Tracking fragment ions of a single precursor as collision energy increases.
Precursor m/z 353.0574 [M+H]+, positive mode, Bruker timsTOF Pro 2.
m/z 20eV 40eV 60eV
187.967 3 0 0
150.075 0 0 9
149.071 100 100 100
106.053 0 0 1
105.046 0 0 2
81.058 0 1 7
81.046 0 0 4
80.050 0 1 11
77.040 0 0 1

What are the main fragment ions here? 149.071 C8H9N2O+
Determine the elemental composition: C15H14Cl2N4O2
Structure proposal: C(=O)(Nc1cc(C(N)=O)c(Cl)cc1Cl)c1cc(C2CC2)n(C)n1
What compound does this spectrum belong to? N-(5-carbamoyl-2,4-dichlorophenyl)-5-cyclopropyl-1-methyl-1H-pyrazole-3-carboxamide
